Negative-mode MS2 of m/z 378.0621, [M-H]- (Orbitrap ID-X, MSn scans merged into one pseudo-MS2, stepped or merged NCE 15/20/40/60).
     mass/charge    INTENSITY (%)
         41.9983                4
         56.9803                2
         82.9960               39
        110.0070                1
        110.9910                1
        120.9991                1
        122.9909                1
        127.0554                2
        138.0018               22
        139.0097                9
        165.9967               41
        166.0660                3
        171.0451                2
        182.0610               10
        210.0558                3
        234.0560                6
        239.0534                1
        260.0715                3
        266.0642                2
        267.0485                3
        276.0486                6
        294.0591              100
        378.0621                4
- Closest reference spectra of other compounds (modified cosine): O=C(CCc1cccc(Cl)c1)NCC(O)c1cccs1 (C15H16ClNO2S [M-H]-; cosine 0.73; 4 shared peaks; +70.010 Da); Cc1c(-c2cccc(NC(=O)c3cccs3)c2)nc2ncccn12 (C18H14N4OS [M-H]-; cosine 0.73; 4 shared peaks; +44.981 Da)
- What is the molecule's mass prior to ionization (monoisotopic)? 379.0701
- Identify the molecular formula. C21H17NO2S2
- Structure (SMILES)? O=C(NCC(O)(c1ccsc1)c1cccs1)c1cccc2ccccc12
